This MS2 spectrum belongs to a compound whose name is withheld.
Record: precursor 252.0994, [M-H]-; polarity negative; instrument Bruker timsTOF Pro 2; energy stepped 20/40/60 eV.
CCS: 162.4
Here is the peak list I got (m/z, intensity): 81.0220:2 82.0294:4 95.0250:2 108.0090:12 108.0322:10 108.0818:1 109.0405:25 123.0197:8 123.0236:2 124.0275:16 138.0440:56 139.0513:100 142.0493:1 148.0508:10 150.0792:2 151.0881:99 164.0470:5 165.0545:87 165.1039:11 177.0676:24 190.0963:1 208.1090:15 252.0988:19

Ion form [M-H]-; neutral M computed as 252.0994 + 1.0073 = 253.1067.
15 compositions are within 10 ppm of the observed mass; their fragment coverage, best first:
C11H15N3O4 +1.7 ppm, 99%
C9H12FN7O -8.1 ppm, 77%
C6H16ClN7O2 +5.0 ppm, 63%
C9H17F2N3OS +2.5 ppm, 51%
m/z 208.1090 unexplained by C9H12FN7O; explained by C11H15N3O4 as C10H14N3O2-.
C11H15N3O4 accounts for the largest share of fragment intensity and is selected (+1.7 ppm, RDBE 6).
Breaking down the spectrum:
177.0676 C9H9N2O2-, loss of glycine (C2H5NO2)
139.0513 C6H7N2O2-, loss of C5H7NO2
138.0440 C6H6N2O2-, loss of C5H8NO2
124.0275 C5H4N2O2-, loss of C6H10NO2
109.0405 C5H5N2O-, loss of C6H9NO3
ID: CC(C)C(NC(=O)c1ccc(=O)n(C)n1)C(=O)O  FORMULA: C11H15N3O4
